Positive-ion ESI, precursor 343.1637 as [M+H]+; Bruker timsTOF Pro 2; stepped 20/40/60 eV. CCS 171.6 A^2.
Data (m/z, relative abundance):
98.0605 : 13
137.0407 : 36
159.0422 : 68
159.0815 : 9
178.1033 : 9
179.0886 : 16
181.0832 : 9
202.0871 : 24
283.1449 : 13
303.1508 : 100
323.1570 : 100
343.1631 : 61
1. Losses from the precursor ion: FH (hydrogen fluoride) to 323.1570
2. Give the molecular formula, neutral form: C17H21F3N2O2
3. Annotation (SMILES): CC(C)(CNC(=O)C1CCC(=O)NC1)c1cccc(C(F)(F)F)c1
